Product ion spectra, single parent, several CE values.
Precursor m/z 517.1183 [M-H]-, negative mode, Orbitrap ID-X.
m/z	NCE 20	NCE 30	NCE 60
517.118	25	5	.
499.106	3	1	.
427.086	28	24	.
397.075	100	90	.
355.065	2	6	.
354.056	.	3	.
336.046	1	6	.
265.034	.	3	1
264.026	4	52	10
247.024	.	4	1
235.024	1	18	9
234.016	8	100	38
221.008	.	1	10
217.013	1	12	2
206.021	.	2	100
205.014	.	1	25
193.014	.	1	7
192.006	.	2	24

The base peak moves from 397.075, C17H17O11-, at the lowest energy to 206.021, C10H6O5-, at the highest.
1. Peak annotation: 427.086 C18H19O12-; 397.075 C17H17O11-; 264.026 C12H8O7-; 235.024 C11H7O6-; 234.016 C11H6O6-; 217.013 C11H5O5-; 206.021 C10H6O5-; 205.014 C10H5O5-
2. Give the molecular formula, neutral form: C21H26O15
3. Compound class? Coumarins and derivatives / Coumarin glycosides
4. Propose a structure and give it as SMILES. C1(Oc2c(O)c(C3OC(CO)C(O)C(O)C3O)c(O)c3ccc(=O)oc23)OC(CO)C(O)C(O)C1O
